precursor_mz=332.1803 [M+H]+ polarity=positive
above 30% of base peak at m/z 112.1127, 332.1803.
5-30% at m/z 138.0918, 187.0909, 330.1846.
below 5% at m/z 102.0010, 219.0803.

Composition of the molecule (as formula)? C18H25N3OS. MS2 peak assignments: 112.1127 C7H14N+. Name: 2-{[2-(3-methylpyrrolidin-1-yl)ethyl]sulfanyl}-5-(2-phenylpropyl)-1,3,4-oxadiazole. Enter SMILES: CC1CCN(CCSc2nnc(CC(C)c3ccccc3)o2)C1. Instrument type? Bruker timsTOF Pro 2. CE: 20 eV. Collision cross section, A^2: 178.4.
